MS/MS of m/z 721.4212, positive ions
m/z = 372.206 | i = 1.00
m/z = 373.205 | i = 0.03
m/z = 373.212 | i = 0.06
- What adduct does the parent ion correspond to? [2M+Na]+
- neutral_monoisotopic_mass: 349.2166
- What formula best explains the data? C19H28FN3O2
- Which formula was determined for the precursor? C38H56F2N6NaO4+
- Which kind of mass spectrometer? Bruker timsTOF Pro 2
- Collision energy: stepped 20/40/60 eV
- Collision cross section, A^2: 274.2
